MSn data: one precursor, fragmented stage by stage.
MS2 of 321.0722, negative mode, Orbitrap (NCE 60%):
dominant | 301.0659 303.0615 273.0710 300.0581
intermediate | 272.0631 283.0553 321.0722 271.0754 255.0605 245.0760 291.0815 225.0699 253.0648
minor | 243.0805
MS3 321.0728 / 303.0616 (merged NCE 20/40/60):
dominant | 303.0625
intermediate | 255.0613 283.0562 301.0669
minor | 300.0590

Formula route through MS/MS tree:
C20H11F2O2-, minus H2O gives C20H9F2O-
{"adduct": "[M-H]-", "formula": "C20H12F2O2", "smiles": "Oc1c(F)cc2ccccc2c1-c1c(O)c(F)cc2ccccc12", "name": "(S)-3,3'-Difluoro-[1,1'-binaphthalene]-2,2'-diol"}
